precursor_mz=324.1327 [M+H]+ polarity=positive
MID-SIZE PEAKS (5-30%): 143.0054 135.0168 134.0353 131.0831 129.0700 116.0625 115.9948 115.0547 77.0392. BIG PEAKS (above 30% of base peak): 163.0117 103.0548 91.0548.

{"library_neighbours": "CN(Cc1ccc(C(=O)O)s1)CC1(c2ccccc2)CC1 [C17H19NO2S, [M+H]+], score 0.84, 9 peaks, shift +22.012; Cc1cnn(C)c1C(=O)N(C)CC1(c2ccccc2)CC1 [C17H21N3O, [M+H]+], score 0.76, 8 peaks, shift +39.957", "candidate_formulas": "C16H16F3N3O (+2.7 ppm), C19H15F2N3 (+6.3 ppm), C9H13F4N9 (+7.5 ppm), C13H25NO4S2 (+9.0 ppm), C7H20ClF2N7O3 (-9.3 ppm); 43 CHNOPSFCl formulas within 10 ppm", "formula": "C16H16F3N3O", "rdbe": "9", "groups": "amide, benzene ring, imidazole, trifluoromethyl", "smiles": "CN(CC1(c2ccccc2)CC1)C(=O)c1nc[nH]c1C(F)(F)F", "instrument": "Bruker timsTOF Pro 2", "collision_energy": "60 eV"}
